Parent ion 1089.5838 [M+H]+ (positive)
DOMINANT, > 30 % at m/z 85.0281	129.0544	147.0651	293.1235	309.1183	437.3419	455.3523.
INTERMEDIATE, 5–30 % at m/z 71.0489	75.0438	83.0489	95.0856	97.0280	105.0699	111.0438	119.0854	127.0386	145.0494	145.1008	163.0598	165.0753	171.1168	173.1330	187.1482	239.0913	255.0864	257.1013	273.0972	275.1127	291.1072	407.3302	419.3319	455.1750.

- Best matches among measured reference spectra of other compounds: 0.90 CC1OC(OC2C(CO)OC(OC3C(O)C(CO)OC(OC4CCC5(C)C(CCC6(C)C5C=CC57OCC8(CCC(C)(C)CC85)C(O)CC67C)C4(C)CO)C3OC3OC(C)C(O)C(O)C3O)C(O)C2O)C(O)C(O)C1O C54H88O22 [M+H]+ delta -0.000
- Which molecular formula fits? C54H88O22
- Key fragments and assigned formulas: 147.0651 C6H11O4+; 129.0544 C6H9O3+; 85.0281 C4H5O2+; 83.0489 C5H7O+; 71.0489 C4H7O+
- How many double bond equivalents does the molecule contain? 11
- Present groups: alcohol; glycoside
- Molecular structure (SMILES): CC1OC(OC2C(OC3CCC4(C)C(CCC5(C)C4C=CC46OCC7(CCC(C)(C)CC74)C(OC4OC(C)C(O)C(O)C4O)CC56C)C3(C)CO)OC(CO)C(O)C2OC2OC(CO)C(O)C(O)C2O)C(O)C(O)C1O
- MS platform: Orbitrap ID-X
- Which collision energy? stepped or merged NCE 15/20/60
